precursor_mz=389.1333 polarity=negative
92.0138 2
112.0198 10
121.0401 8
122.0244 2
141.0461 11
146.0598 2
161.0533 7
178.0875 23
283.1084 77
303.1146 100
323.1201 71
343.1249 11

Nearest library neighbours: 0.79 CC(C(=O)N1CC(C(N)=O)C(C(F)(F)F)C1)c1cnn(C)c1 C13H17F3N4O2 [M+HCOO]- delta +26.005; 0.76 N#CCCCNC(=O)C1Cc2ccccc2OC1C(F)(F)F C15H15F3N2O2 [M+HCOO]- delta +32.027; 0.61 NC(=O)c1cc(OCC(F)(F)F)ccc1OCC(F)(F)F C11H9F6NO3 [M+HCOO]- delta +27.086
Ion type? [M+HCOO]-
Formulas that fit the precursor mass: C16H19F3N2O3 (+0.9 ppm), C11H17FN8O4 (-1.7 ppm), C14H24F3O4P (-3.9 ppm); 70 CHNOPSFCl formulas within 10 ppm
Based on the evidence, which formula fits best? C16H19F3N2O3
Which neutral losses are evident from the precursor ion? CH2O2 (formic acid from the adduct) to 343.1249
Canonical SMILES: COc1ccccc1CCC(=O)N1CC(C(N)=O)C(C(F)(F)F)C1
Structure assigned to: (3S,4S)-1-[3-(2-methoxyphenyl)propanoyl]-4-(trifluoromethyl)pyrrolidine-3-carboxamide
Instrument: Bruker timsTOF Pro 2
Collision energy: 20 eV
Collision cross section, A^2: 191.8
